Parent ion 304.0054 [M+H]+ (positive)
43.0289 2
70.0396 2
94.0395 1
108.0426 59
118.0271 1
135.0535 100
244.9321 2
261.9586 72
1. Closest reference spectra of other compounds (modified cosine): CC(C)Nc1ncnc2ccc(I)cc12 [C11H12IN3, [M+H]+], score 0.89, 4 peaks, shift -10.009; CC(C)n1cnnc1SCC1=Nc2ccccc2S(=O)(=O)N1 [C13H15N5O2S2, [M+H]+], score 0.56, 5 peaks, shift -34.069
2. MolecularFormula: C8H10IN5
3. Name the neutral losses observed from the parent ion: C3H6 (propene) to 261.9586
4. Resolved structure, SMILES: CC(C)n1nc(I)c2c(N)ncnc21
5. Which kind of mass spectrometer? Orbitrap ID-X
6. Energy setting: NCE 60
